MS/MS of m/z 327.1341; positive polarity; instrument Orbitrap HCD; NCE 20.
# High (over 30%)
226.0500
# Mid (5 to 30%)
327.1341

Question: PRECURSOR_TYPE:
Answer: [M+H]+
Question: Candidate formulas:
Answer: C18H18N2O4 (+0.5 ppm), C10H19F5N2O4 (+1.0 ppm), C15H22ClF3O2 (+2.4 ppm), C15H25ClF2OS (-4.4 ppm); 25 CHNOPSFCl formulas within 5 ppm
Question: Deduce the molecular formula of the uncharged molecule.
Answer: C18H18N2O4
Question: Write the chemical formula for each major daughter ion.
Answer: 226.0500 C13H8NO3+
Question: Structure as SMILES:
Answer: c1cccc2oc(=O)c3cc(C(=O)NCC4CCCO4)n(C)c3c12
Question: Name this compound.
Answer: 1-METHYL-4-OXO-N-[(OXOLAN-2-YL)METHYL]-1H,4H-CHROMENO[4,3-B]PYRROLE-2-CARBOXAMIDE
